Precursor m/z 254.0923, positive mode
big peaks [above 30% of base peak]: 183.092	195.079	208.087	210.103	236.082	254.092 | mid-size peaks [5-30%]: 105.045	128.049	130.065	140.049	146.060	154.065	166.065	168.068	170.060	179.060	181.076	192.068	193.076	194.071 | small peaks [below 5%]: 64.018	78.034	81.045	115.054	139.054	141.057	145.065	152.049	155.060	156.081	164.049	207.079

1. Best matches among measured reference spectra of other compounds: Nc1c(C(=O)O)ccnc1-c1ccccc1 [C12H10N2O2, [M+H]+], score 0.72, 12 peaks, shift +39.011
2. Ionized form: [M+H]+
3. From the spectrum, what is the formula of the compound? C14H11N3O2
4. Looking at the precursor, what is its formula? C14H12N3O2+
5. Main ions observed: 236.082 C14H10N3O+, 210.103 C13H12N3+, 195.079 C12H9N3+
6. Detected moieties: carboxylic acid; benzene ring; pyridine; pyrazole
7. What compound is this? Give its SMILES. Cn1nc(C(=O)O)c2c(-c3ccccc3)ccnc21
8. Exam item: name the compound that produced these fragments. 1-methyl-4-phenyl-1H-pyrazolo[3,4-b]pyridine-3-carboxylic acid
9. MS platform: Orbitrap ID-X, MSn scans merged into one pseudo-MS2
10. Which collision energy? merged NCE 20/40/45/60
